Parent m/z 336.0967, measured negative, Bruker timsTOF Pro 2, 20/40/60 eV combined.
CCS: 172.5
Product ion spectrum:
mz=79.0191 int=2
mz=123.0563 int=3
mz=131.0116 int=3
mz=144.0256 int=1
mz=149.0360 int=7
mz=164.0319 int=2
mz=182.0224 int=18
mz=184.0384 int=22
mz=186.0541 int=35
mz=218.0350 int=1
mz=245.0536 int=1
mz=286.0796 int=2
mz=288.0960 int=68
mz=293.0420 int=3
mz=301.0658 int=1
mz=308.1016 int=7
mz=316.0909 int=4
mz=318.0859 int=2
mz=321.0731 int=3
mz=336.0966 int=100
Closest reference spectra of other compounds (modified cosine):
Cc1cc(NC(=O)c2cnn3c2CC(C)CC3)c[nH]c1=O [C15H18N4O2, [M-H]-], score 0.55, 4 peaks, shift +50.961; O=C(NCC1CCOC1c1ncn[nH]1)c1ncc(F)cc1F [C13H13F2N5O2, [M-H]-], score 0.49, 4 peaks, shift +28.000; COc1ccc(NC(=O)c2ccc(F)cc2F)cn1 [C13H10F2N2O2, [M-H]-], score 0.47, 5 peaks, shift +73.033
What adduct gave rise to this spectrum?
[M-H]-
Monoisotopic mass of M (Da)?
337.1038
Candidate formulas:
C16H14F3N3O2 (+0.5 ppm), C12H23Cl2F2NO3 (+5.0 ppm), C9H19F4N5S2 (+6.5 ppm), C12H21Cl2N5O2 (-9.7 ppm); 72 CHNOPSFCl formulas within 10 ppm
Molecular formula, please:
C16H14F3N3O2
What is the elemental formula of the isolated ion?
C16H13F3N3O2-
Formula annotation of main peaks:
321.0731 C15H10F3N3O2-; 316.0909 C16H12F2N3O2-; 308.1016 C15H13F3N3O-; 293.0420 C13H6F3N3O2-; 186.0541 C9H7F3N-; 184.0384 C9H5F3N-; 182.0224 C9H3F3N-; 149.0360 C7H5N2O2-
Structure, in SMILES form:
Cc1n[nH]c(=O)c(C(=O)N2CCCc3c2cc(F)c(F)c3F)c1C
What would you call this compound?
5,6-dimethyl-4-(5,6,7-trifluoro-1,2,3,4-tetrahydroquinoline-1-carbonyl)-2,3-dihydropyridazin-3-one
